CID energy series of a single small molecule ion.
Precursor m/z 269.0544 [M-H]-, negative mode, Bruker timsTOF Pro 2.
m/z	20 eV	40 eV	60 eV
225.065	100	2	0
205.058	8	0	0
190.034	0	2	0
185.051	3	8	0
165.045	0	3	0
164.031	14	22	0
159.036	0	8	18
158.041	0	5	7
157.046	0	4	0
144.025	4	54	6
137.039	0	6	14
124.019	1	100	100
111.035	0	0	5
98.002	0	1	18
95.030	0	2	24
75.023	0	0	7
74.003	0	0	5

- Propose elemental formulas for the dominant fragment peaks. 225.065 C11H8F3N2-, 159.036 C9H4FN2-, 95.030 C6H4F-
- Write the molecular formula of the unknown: C12H9F3N2O2
- What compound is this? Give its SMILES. Cc1nn(-c2cccc(F)c2)c(C(F)F)c1C(=O)O
